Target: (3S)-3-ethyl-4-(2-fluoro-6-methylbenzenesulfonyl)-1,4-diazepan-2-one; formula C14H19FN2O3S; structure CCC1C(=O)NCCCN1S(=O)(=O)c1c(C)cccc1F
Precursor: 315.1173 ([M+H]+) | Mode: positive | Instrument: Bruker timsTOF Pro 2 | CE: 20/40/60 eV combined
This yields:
{315.119, 4} "C14H20FN2O3S+"
{287.123, 100} "C13H20FN2O2S+"
{244.081, 75} "C11H15FNO2S+"
{202.034, 3} "C8H9FNO2S+"
{173.007, 26} "C7H6FO2S+"
{125.041, 6}
{123.061, 3}
{114.116, 5} "C6H14N2+"
{109.046, 34} "C7H6F+"
{96.081, 3} "C6H10N+"
{85.077, 4} "C4H9N2+"
{83.030, 6}
{82.066, 17} "C5H8N+"
{72.082, 3} "C4H10N+"
{71.074, 2} "C4H9N+"
